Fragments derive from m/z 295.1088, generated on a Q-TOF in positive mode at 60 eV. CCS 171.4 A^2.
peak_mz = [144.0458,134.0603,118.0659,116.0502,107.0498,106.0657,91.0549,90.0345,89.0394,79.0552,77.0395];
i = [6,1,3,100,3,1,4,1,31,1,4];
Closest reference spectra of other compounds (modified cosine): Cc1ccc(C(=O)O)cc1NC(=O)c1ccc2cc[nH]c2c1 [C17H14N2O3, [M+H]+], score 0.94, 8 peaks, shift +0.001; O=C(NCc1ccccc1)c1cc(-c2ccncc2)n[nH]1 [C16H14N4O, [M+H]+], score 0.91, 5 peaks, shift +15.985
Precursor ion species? [M+H]+
Formula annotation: C17H14N2O3
Top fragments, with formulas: 144.0458 C9H6NO+, 116.0502 C8H6N+, 89.0394 C7H5+
Which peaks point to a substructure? 77.0395 = phenyl
Compound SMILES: OC(=O)c1ccc(C)c(NC(=O)c2cccc3cc[nH]c23)c1
